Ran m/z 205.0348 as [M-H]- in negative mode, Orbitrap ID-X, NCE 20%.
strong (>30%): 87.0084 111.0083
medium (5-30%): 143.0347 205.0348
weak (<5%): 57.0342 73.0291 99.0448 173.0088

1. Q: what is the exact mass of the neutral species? 206.0427
2. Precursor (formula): C7H9O7-
3. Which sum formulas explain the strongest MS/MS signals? 143.0347 C6H7O4-; 111.0083 C5H3O3-; 87.0084 C3H3O3-
4. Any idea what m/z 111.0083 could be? C5H3O3-
5. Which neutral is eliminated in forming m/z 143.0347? CH2O3
6. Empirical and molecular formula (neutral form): C7H10O7
7. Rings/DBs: 3
8. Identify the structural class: Tricarboxylic acids and derivatives
9. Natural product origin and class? Fatty acids / Fatty Acids and Conjugates
10. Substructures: carboxylic acid; ester; alcohol; methoxy
11. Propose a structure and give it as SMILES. COC(=O)CC(O)(CC(=O)O)C(=O)O
